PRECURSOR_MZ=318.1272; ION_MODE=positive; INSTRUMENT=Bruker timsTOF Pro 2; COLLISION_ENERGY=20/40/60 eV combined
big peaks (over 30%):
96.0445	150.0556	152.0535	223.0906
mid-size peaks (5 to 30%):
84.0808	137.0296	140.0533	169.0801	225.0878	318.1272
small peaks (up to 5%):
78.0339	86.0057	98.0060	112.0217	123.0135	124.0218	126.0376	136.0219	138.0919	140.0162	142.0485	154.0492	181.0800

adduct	[M+H]+
neutral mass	317.1198
precursor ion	C16H20N3O2S+
fragments	223.0906 C11H15N2OS+, 169.0801 C8H13N2S+, 152.0535 C8H10NS+, 150.0556 C8H8NO2+, 140.0533 C7H10NS+, 137.0296 C7H7NS+, 96.0445 C5H6NO+, 84.0808 C5H10N+
diagnostic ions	84.0808 = tetrahydropyridinium (piperidine type)
formula	C16H19N3O2S
rdbe	9
groups	amide, pyridine, piperidine, thiazole
smiles	O=C(CCn1ccccc1=O)N1CCCC(c2nccs2)C1
